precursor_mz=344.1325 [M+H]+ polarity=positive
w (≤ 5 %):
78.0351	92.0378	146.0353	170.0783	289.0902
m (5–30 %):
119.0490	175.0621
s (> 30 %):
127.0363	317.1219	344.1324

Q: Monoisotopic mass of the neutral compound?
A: 343.1245
Q: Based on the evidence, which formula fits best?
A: C17H15F2N5O
Q: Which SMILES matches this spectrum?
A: CCN(Cc1c(F)cccc1F)C(=O)c1ccnc(-n2cncn2)c1
Q: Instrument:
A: Bruker timsTOF Pro 2
Q: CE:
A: 20/40/60 eV combined
Q: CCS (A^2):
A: 185.4
